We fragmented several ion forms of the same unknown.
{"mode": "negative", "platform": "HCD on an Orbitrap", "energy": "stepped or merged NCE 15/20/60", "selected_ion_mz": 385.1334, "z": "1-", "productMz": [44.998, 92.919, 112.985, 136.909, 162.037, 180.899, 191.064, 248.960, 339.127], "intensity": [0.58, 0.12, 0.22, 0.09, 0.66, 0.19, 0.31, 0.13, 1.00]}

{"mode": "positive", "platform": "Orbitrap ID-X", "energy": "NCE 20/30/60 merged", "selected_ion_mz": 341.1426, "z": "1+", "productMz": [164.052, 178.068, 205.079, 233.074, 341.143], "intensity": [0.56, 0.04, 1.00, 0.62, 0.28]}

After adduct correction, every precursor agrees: 340.1352 from 385.1334 as [M+HCOO]-, 340.1353 from 341.1426 as [M+H]+.
Q: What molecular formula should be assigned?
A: C18H20N4OS
Q: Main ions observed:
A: from the [M+HCOO]- precursor, 339.127 C18H19N4OS-, 162.037 C9H8NS-
Q: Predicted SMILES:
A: n1cccc(CNC(=O)CN(C)c2nc3c(C)ccc(C)c3s2)c1
